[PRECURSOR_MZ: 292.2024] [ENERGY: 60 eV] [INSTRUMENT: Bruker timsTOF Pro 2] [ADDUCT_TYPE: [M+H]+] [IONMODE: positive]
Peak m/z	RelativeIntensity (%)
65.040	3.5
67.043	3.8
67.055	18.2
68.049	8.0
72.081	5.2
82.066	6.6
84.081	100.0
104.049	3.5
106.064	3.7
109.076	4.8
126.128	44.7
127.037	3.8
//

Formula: C16H25N3O2
Smiles: CC(C)N1CCC(Nc2cccc(NC(=O)CO)c2)CC1
